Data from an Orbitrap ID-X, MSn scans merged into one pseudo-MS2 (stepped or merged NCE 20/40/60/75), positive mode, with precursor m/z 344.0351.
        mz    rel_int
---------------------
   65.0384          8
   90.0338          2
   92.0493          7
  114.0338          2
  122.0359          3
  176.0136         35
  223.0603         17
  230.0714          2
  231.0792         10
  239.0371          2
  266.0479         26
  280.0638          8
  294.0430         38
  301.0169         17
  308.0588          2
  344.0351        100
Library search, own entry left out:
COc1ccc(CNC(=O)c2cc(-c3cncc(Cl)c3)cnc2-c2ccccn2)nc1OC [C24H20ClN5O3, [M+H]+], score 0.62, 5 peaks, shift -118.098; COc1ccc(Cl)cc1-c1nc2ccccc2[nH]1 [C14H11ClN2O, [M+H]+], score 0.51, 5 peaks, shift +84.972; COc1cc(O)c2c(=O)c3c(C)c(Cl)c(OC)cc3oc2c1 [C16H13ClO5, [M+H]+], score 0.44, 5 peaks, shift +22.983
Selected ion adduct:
[M+H]+
Formulas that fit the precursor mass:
C18H8F3NOS (-0.1 ppm), C17H11Cl2N3O (-0.3 ppm), C7H17Cl2F2N5S2 (+2.3 ppm), C12H11Cl2F4N3 (+3.5 ppm), C14H12Cl2FN3O2 (-3.6 ppm); 57 CHNOPSFCl formulas within 5 ppm
Identify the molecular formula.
C17H11Cl2N3O
Functional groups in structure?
benzene ring, pyridine, imidazole, aryl chloride
Structure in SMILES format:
Cn1c(=O)c(-c2nc3ccccc3[nH]2)c(Cl)c2cc(Cl)ccc21
